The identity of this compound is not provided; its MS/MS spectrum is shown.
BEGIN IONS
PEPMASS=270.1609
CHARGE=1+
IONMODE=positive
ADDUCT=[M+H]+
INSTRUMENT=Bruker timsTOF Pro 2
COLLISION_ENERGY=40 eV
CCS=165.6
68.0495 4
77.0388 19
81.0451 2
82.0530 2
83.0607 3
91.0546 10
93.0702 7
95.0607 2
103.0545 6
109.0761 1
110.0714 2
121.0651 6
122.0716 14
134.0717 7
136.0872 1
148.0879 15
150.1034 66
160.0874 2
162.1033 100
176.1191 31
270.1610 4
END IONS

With [M+H]+ as the ion type, we get M = 270.1609 - 1.0073 = 269.1536.
Accurate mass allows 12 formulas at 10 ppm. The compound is C16H19N3O (+3.0 ppm, 9 rings plus double bonds).
Formulas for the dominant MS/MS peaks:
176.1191 C10H14N3+, loss of C6H6O
162.1033 C9H12N3+, loss of C7H8O
150.1034 C8H12N3+, loss of C8H8O
148.0879 C8H10N3+, loss of C8H10O
77.0388 C6H5+, loss of C10H15N3O; phenyl
Pieces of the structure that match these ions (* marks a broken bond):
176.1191 *CCn1nc(C2CC2)nc1C1CC1
162.1033 *Cn1nc(C2CC2)nc1C1CC1
150.1034 *n1nc(C2CC2)nc1C1CC1
148.0879 *n1nc(C2CC2)nc1C1CC1
Assigned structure c1ccc(OCCn2nc(C3CC3)nc2C2CC2)cc1; molecular formula C16H19N3O.
